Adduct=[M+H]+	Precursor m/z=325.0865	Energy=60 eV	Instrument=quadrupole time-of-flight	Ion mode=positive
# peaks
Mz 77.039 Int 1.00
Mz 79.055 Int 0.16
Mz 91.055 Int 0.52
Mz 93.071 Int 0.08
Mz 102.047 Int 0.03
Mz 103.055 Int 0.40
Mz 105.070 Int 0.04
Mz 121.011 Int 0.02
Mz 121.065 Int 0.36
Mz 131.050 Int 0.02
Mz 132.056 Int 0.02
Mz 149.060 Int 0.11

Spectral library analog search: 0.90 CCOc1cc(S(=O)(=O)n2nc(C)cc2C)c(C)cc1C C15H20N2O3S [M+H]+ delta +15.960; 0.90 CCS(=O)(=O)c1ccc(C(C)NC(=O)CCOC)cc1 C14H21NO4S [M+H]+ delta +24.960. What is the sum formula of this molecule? C14H16N2O5S. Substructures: carboxylic acid; sulfonamide; benzene ring. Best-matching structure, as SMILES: CCc1oncc1NS(=O)(=O)c1cc(C(=O)O)cc(C)c1C.
